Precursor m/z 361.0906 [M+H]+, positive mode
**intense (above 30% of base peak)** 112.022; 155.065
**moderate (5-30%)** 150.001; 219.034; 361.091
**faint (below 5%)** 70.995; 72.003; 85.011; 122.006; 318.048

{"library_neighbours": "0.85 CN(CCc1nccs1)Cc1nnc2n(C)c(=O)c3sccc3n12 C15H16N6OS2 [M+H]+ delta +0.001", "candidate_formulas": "C15H16N6OS2 (+1.7 ppm), C16H18F2O5S (-2.7 ppm), C16H15F3O6 (+3.5 ppm), C10H16F3N4O5P (+6.3 ppm), C13H7F3N10 (+7.2 ppm); 127 CHNOPSFCl formulas within 10 ppm", "formula": "C15H16N6OS2", "groups": "tertiary amine; thiophene; thiazole; pyrimidine", "smiles": "C(c1nc(C)cs1)N(C)Cc1nnc2n(C)c(=O)c3sccc3n12", "instrument": "Bruker timsTOF Pro 2", "collision_energy": "20/40/60 eV combined", "ccs": "180.8"}
